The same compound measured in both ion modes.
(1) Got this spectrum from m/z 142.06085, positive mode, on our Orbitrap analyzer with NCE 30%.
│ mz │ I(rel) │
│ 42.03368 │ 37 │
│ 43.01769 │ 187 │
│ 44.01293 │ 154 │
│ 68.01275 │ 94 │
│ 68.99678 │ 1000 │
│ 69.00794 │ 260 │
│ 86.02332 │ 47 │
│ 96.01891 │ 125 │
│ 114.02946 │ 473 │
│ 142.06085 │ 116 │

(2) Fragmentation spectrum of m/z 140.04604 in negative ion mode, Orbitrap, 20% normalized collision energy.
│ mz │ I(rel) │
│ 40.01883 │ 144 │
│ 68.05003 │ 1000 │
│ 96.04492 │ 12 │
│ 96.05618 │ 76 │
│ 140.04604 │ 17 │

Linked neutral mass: 141.0536 from 142.06085 as [M+H]+, 141.0533 from 140.04604 as [M-H]-
Q: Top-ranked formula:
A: C5H7N3O2
Q: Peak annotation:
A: from the [M+H]+ precursor, 114.02946 C3H4N3O2+; 96.01891 C3H2N3O+
Q: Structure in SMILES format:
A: c1(C(=O)O)cnnn1CC
Q: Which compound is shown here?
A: 1-ETHYL-1H-1,2,3-TRIAZOLE-5-CARBOXYLIC ACID
